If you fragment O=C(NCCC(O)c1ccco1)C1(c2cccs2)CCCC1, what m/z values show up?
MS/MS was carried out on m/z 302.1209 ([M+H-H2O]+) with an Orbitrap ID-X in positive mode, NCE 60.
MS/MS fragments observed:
#mz|Abundance
46.9948|3
61.0104|3
62.0182|12
67.0539|20
77.0383|5
79.0539|100
95.0488|20
97.0104|37
107.0489|53
151.0576|92
